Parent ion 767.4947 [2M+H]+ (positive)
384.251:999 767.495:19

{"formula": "C20H29N7O", "instrument": "Bruker timsTOF Pro 2", "collision_energy": "20 eV", "ccs": "280.7"}
